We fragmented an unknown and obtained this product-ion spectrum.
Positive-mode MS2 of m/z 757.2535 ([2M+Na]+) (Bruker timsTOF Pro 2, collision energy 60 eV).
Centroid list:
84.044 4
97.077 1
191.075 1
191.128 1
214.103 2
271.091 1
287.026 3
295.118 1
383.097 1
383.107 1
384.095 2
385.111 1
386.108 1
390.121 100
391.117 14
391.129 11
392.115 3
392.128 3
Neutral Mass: 367.1314
Precursor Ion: C30H42N10NaO8S2+
Fragments: 84.044 C4H6NO+
Formula: C15H21N5O4S
Rdbe: 8
Groups: lactam; sulfonamide; pyrazole
Smiles: CCn1nccc1N1CCCC(NS(=O)(=O)c2c(C)noc2C)C1=O
Name: N-[1-(1-ethyl-1H-pyrazol-5-yl)-2-oxopiperidin-3-yl]-3,5-dimethyl-1,2-oxazole-4-sulfonamide
